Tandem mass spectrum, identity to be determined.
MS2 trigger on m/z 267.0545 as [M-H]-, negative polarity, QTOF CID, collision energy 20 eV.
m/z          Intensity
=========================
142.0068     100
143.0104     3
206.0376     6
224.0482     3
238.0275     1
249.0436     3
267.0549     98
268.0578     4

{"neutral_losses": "H2O (water) to 249.0436, CHNO (isocyanic acid) to 224.0482", "formula": "C12H13ClN2O3", "groups": "amide, lactam, phenol, benzene ring, aryl chloride", "smiles": "O=C1CCC(C(=O)Nc2cc(Cl)ccc2O)CN1"}
